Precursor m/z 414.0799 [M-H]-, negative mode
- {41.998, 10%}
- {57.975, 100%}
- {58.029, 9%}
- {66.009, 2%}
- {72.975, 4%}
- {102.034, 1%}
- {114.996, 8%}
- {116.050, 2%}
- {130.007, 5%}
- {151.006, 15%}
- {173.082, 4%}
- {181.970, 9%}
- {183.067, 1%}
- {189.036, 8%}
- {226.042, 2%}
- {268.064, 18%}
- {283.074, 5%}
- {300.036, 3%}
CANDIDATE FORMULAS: C19H18ClN5O2S (+0.5 ppm), C9H22Cl2F2N7O3P (+1.2 ppm), C18H16F3NO7 (-1.7 ppm), C14H22ClNO11 (-2.3 ppm), C13H13F3N9O2P (-2.4 ppm); 112 CHNOPSFCl formulas within 5 ppm
FORMULA: C19H18ClN5O2S
FRAGMENTS: 58.029 C2H4NO-; 57.975 CNS-; 41.998 CNO-
SMILES: O=C(NC)NC(=O)CSc1nnc(Cc2ccccc2)n1-c1ccc(Cl)cc1
INSTRUMENT: Orbitrap ID-X
COLLISION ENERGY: NCE 60%
